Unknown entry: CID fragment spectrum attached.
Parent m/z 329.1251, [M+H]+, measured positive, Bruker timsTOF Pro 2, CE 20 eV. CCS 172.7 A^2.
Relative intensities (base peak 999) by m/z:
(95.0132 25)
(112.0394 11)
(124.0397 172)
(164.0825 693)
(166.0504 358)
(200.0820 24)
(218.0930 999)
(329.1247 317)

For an [M+H]+ ion, the uncharged species has mass 329.1251 - 1.0073 = 328.1178 Da.
Note: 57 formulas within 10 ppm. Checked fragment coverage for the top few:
C16H16N4O4 +2.0 ppm, 100%
C14H21N2O5P -3.0 ppm, 100%
C15H21ClN2O4 -3.5 ppm, 100%
C10H17N8O3P +5.2 ppm, 100%
Equal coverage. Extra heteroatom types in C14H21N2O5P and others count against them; C16H16N4O4 stands (+2.0 ppm, RDBE 11).
Fragment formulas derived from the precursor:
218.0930 C11H12N3O2+, loss of C5H5NO2
166.0504 C8H8NO3+, loss of C8H9N3O
164.0825 C8H10N3O+, loss of C8H7NO3
124.0397 C6H6NO2+, loss of C10H11N3O2
What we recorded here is N-{5,6-dimethylfuro[2,3-d]pyrimidin-4-yl}-3-[(furan-2-yl)formamido]propanamide, with formula C16H16N4O4 and SMILES Cc1oc2ncnc(NC(=O)CCNC(=O)c3ccco3)c2c1C.
